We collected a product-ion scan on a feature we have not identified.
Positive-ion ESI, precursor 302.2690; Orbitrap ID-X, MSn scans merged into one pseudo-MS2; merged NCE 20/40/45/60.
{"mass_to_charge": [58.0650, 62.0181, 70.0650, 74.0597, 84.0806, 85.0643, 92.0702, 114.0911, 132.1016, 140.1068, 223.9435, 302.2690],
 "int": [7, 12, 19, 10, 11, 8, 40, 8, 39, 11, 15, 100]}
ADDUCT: [M+H]+
PRECURSOR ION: C17H36NO3+
FRAGMENTS: 140.1068 C8H14NO+, 132.1016 C6H14NO2+, 84.0806 C5H10N+, 74.0597 C3H8NO+, 70.0650 C4H8N+
FORMULA: C17H35NO3
GROUPS: alcohol; tertiary amine; piperidine
SMILES: CCC(C)(C)OCC(O)CN1C(C)(C)CC(O)CC1(C)C
